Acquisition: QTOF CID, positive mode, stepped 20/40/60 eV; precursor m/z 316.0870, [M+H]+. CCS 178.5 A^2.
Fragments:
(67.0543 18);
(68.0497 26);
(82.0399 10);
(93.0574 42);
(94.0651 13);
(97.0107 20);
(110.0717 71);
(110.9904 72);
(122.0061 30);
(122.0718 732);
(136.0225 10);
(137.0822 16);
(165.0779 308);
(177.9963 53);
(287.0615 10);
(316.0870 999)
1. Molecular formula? C14H13N5O2S
2. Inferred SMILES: C(NC(=O)c1cc(-c2cccs2)on1)c1nnc2n1CCC2
